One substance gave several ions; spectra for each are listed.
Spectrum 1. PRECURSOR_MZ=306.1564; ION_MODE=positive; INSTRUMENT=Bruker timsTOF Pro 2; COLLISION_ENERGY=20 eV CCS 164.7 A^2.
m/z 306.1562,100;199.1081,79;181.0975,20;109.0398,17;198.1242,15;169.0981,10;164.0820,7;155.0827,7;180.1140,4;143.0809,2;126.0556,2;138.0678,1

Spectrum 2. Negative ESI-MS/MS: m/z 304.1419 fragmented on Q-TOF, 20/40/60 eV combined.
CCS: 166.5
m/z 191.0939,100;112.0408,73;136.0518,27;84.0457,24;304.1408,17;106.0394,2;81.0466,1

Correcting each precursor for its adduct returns 305.1491 from 306.1564 as [M+H]+, 305.1492 from 304.1419 as [M-H]-.
Question: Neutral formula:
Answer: C14H19N5O3
Question: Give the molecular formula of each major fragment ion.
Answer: from the [M+H]+ precursor, 198.1242 C9H16N3O2+; 181.0975 C9H13N2O2+; 169.0981 C8H13N2O2+; 164.0820 C8H10N3O+; 109.0398 C5H5N2O+
Question: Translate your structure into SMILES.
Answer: CNC(=O)C1CC(=O)N(C2CN(C(=O)c3cn[nH]c3C)C2)C1
Question: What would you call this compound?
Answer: N-methyl-1-[1-(5-methyl-1H-pyrazole-4-carbonyl)azetidin-3-yl]-5-oxopyrrolidine-3-carboxamide
